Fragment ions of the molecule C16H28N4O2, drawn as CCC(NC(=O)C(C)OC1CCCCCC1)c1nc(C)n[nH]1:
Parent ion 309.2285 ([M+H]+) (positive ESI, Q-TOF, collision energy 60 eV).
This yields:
68.050 40 C4H6N+
83.060 74
84.056 52 C3H6N3+
96.056 404 C4H6N3+
124.087 999 C6H10N3+
CCS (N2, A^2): 182.6
